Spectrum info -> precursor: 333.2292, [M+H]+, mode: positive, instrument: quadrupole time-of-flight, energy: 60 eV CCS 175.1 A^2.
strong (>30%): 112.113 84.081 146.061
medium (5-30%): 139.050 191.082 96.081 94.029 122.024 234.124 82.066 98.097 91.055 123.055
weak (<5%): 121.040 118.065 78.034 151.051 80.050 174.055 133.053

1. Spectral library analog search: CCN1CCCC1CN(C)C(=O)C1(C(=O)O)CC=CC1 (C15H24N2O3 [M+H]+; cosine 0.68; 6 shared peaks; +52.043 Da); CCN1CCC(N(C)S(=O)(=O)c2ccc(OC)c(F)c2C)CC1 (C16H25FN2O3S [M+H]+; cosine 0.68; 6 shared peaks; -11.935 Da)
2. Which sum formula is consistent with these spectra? C18H28N4O2
3. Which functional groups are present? amide; tertiary amine; pyridine; piperidine; pyrrolidine
4. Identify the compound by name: 4-({1-[2-(1-methylpyrrolidin-2-yl)ethyl]piperidin-4-yl}oxy)pyridine-2-carboxamide
5. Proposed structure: CN1CCCC1CCN1CCC(Oc2ccnc(C(N)=O)c2)CC1
